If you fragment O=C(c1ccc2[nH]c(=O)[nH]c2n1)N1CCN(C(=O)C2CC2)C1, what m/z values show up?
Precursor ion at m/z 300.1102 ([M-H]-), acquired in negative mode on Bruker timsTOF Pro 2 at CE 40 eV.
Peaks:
84.0456:0.061 "C4H6NO-";107.0262:0.021 "C5H3N2O-"
133.0287:0.350;134.0359:0.425 "C6H4N3O-"
146.0365:0.183 "C7H4N3O-";159.0316:0.073 "C7H3N4O-"
162.0309:0.028 "C7H4N3O2-";188.0347:0.150
189.0423:1.000 "C8H5N4O2-";203.0577:0.044 "C9H7N4O2-"
300.1110:0.056 "C14H14N5O3-"
CCS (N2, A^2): 176.1
